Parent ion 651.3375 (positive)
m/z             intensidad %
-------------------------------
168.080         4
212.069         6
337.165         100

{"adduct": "[2M+Na]+", "formula": "C17H22N4O2", "smiles": "C1c2ccccc2C(C(=O)O)CN1Cc1nnc(C(C)C)n1C", "instrument": "Bruker timsTOF Pro 2", "collision_energy": "20/40/60 eV combined", "ccs": "250.7"}
